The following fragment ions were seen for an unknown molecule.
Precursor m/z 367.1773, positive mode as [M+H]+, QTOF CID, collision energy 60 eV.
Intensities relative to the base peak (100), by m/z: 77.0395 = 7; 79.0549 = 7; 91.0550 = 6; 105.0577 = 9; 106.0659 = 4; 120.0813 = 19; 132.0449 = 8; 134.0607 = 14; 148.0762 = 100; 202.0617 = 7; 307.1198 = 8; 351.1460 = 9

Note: [M+H]+ assumed; M = 367.1773 - 1.0073 = 366.1700 Da.
With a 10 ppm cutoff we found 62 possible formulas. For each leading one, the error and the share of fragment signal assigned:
C18H27N2O4P -2.2 ppm, 100%
C20H22N4O3 +2.3 ppm, 100%
C19H27ClN2O3 -2.7 ppm, 100%
Coverage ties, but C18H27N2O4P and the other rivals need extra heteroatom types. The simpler C20H22N4O3 is right (+2.3 ppm; RDBE 12).
Consistent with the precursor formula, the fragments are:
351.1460 C19H19N4O3+, loss of CH4
148.0762 C9H10NO+, loss of C11H13N3O2
134.0607 C8H8NO+, loss of C12H15N3O2
120.0813 C8H10N+, loss of C12H13N3O3
105.0577 C7H7N+, loss of C13H16N3O3
Cleaved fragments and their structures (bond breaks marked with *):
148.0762 *C(=O)c1ccc(N(C)C)cc1
120.0813 *c1ccc(N(C)C)cc1
Candidate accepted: CN(C)c1ccc(C(=O)Nc2ccc3oc(N4CCOCC4)nc3c2)cc1, C20H22N4O3.
